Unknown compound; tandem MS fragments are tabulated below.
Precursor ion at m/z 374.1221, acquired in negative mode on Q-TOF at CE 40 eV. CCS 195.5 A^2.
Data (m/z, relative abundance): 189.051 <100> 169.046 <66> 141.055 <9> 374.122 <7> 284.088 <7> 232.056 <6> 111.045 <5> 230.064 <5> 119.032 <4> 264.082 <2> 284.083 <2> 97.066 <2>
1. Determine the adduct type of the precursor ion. [M-H]-
2. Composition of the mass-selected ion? C20H18F2NO4-
3. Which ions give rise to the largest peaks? 189.051 C12H7F2-; 169.046 C12H6F-; 141.055 C7H9O3-
4. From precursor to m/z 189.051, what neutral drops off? C8H11NO4
5. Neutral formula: C20H19F2NO4
6. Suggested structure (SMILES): c1cc(F)ccc1-c1ccc(C(=O)NC2(CC(=O)O)CCOCC2)c(F)c1
7. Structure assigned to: 2-(4-{3,4'-difluoro-[1,1'-biphenyl]-4-amido}oxan-4-yl)acetic acid
